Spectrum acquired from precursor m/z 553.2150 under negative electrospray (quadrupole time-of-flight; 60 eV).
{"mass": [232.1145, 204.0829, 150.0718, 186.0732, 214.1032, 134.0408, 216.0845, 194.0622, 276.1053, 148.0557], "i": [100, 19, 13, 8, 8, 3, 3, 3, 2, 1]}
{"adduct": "[2M-H]-", "neutral_mass": "277.1114", "formula": "C15H16FNO3", "smiles": "O=C(O)C1Cc2cc(F)ccc2N(C(=O)C2CCC2)C1"}
